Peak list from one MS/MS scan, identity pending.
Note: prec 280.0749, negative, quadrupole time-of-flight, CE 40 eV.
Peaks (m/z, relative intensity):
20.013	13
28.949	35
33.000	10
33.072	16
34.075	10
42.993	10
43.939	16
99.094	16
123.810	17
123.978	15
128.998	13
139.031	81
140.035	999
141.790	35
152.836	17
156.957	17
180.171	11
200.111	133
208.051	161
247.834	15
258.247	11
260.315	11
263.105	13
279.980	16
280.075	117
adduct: [M-H]-
formula: C14H16ClNO3
smiles: Cc1cc(Cl)c(C(=O)NC2CC(C(=O)O)C2)cc1C
